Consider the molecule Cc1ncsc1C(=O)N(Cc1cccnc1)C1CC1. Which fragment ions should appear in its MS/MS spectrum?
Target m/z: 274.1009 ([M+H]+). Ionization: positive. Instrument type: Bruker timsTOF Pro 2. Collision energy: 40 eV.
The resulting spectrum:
70.995=7
92.050=12 C6H6N+
93.057=75 C6H7N+
98.006=19 C4H4NS+
119.061=11 C7H7N2+
126.001=100 C5H4NOS+
CCS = 164.9
